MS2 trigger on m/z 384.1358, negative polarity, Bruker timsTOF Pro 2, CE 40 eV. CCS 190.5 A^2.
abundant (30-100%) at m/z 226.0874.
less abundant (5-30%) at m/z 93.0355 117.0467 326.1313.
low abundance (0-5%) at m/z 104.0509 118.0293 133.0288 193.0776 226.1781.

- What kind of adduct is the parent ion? [M-H]-
- Assigned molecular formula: C23H19N3O3
- The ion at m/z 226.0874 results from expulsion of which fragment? C9H6N2O
- Structure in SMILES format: N#Cc1ccccc1NC(=O)COc1cccc(C(=O)NCc2ccccc2)c1
